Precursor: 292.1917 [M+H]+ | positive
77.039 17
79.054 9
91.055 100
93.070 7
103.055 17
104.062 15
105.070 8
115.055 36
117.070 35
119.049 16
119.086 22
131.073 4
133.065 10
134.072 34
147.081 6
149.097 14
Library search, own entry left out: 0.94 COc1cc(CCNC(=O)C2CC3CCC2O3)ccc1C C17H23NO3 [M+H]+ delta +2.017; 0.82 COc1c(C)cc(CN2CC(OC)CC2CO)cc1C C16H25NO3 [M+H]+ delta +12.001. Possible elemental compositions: C14H26FNO4 (-0.6 ppm), C10H25N7OS (+1.0 ppm), C17H25NO3 (+3.4 ppm), C12H26ClN5O (+6.3 ppm), C14H29NO3S (-8.2 ppm); 10 CHNOPSFCl formulas within 10 ppm. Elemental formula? C17H25NO3. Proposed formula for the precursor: C17H26NO3+. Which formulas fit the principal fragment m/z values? 134.072 C9H10O+, 119.086 C9H11+, 117.070 C9H9+, 115.055 C9H7+, 91.055 C7H7+. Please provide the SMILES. COc1cc(CCNC(=O)C2CCCOC2C)ccc1C. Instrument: Bruker timsTOF Pro 2. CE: 60 eV.
